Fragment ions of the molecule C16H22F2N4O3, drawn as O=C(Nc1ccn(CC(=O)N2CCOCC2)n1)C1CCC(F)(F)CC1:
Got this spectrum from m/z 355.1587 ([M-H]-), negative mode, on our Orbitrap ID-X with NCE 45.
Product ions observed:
mass/charge rel_int Ion
41.998 573 CNO-
94.029 265 C5H4NO-
94.041 639 C4H4N3-
108.020 999 C4H2N3O-
122.036 575 C5H4N3O-
209.105 403 C9H13N4O2-
220.088 349
335.152 659 C16H20FN4O3-
